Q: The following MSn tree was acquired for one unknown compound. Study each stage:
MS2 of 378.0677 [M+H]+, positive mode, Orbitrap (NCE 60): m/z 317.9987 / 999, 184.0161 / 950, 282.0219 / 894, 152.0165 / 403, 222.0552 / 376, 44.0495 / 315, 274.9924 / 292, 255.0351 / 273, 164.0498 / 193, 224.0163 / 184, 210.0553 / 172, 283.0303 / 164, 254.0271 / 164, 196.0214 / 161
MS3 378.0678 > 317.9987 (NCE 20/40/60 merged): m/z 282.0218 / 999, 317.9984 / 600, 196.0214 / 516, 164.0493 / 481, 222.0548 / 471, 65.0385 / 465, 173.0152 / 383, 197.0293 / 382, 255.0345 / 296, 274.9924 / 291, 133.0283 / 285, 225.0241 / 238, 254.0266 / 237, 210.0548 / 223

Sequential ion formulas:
C17H17ClN3O3S+ -(C2H8N2)-> C15H9ClNO3S+
1. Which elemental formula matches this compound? C17H16ClN3O3S
2. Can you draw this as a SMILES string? CN1CCc2c(sc3c2C(=O)NC(c2cc4c(cc2Cl)OCO4)N3)C1
